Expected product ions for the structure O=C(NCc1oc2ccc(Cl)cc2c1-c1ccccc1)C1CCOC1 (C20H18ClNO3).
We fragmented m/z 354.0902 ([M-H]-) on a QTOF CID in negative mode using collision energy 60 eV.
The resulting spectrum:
mass/charge:
229.043 227.027 219.073 218.063 191.049 138.056 114.054 108.045
rel_int:
100 30 12 18 22 29 14 20
